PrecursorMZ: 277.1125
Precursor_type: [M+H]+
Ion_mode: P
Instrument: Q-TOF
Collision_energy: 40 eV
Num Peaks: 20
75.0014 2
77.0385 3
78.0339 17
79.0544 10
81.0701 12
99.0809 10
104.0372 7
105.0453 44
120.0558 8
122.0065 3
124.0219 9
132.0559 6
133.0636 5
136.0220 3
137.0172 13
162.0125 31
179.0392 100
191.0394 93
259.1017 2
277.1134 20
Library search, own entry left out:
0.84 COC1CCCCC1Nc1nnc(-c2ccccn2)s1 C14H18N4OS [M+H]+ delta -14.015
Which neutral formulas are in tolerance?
C13H16N4OS (+2.7 ppm), C11H18FN2O3P (+4.8 ppm), C15H17ClN2O (+8.3 ppm); 25 CHNOPSFCl formulas within 10 ppm
What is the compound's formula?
C13H16N4OS
Assigned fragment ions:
191.0394 C8H7N4S+, 179.0392 C7H7N4S+, 162.0125 C7H4N3S+, 137.0172 C6H5N2S+, 99.0809 C6H11O+, 81.0701 C6H9+, 79.0544 C6H7+, 78.0339 C5H4N+
Fragment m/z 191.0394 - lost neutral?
C5H10O
Molecular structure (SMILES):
c1ccc(-c2nnc(NCC3CCOCC3)s2)nc1
